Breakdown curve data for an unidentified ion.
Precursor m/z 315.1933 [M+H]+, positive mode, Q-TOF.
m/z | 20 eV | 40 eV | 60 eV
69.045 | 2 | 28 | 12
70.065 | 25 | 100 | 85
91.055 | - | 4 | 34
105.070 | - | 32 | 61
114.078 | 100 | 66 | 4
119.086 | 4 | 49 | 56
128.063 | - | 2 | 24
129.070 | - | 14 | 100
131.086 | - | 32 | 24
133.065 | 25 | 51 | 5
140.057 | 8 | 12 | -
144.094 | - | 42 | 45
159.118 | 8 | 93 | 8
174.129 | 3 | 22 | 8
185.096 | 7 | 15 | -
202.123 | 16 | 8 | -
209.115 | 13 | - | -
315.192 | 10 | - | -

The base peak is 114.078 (C3H8N5+) when the collision energy is low and 129.070 (C10H9+) when it is high.
1. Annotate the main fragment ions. 209.115 C8H13N6O+, 202.123 C13H16NO+, 185.096 C13H13O+, 174.129 C12H16N+, 159.118 C12H15+, 144.094 C11H12+, 140.057 C4H6N5O+, 131.086 C10H11+
2. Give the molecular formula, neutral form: C16H22N6O
3. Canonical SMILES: Cc1cccc(C)c1C1CCCN1C(=O)NCc1nnn(C)n1
